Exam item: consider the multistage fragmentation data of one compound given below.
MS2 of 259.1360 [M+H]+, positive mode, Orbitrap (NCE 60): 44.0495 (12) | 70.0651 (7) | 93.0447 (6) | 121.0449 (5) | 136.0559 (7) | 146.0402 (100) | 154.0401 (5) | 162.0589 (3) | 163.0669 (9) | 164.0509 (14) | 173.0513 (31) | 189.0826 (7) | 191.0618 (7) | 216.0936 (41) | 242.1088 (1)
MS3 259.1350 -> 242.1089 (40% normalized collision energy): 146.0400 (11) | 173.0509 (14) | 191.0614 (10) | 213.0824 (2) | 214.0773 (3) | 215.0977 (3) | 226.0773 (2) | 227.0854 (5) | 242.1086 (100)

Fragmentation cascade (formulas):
C14H16FN4+ -(H3N)-> C14H13FN3+
Formula	C14H15FN4
Name	2-(4-fluorophenyl)-6-(piperazin-1-yl)pyrazine
Smiles	n1c(-c2ccc(F)cc2)cncc1N1CCNCC1
